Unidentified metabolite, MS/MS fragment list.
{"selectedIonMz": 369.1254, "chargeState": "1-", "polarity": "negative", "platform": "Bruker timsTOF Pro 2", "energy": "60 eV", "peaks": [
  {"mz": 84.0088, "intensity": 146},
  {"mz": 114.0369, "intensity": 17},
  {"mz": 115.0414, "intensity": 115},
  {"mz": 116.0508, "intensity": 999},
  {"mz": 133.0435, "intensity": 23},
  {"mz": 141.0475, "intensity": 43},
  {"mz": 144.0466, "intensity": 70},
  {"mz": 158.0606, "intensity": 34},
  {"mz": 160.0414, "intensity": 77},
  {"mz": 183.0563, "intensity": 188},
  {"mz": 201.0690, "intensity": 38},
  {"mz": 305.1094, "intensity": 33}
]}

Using [M+HCOO]-, the arithmetic 369.1254 - 44.9982 gives 324.1272 Da for M.
Elemental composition C19H17FN2O2 (-0.6 ppm, RDBE 12), picked from 49 formulas within 10 ppm.
Formulas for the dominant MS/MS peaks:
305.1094 C19H14FN2O-, loss of CH4O3
183.0563 C11H7N2O-, loss of C9H11FO3
158.0606 C10H8NO-, loss of C10H10FNO3
116.0508 C8H6N-, loss of C12H12FNO4
84.0088 C3H2NO2-, loss of C17H16FNO2
What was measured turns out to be N#CCc1cccc(C(=O)N2CC(O)CC2c2cccc(F)c2)c1, i.e. C19H17FN2O2.
